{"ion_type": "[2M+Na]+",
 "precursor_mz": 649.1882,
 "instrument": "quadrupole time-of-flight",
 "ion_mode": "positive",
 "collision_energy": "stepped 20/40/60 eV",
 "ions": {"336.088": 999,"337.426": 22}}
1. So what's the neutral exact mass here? 313.0984
2. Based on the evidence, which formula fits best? C14H19NO5S
